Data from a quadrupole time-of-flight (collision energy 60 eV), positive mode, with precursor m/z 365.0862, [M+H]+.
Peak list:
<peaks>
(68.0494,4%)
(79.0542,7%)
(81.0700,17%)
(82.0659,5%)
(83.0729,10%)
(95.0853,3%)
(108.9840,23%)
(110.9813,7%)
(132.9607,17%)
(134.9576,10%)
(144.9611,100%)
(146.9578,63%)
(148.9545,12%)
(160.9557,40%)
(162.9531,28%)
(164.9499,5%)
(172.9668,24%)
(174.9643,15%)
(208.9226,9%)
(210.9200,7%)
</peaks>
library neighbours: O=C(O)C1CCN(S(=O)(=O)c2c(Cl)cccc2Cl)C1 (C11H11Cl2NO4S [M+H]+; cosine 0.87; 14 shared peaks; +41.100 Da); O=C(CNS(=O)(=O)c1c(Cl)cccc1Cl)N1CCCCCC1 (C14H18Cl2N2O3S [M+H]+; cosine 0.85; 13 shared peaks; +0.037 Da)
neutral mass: 364.0779
candidate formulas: C14H8N10O3 (+2.3 ppm), C15H22Cl2N2O2S (+2.8 ppm), C14H19ClFN2O4P (+9.4 ppm); 144 CHNOPSFCl formulas within 10 ppm
formula: C15H22Cl2N2O2S
precursor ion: C15H23Cl2N2O2S+
fragments: 208.9226 C6H3Cl2O2S+; 144.9611 C6H3Cl2+; 108.9840 C6H2Cl+; 83.0729 C5H9N+; 82.0659 C5H8N+; 81.0700 C6H9+; 79.0542 C6H7+; 68.0494 C4H6N+
smiles: c1cc(Cl)cc(Cl)c1S(=O)(=O)NC1CC(C)(C)NC(C)(C)C1
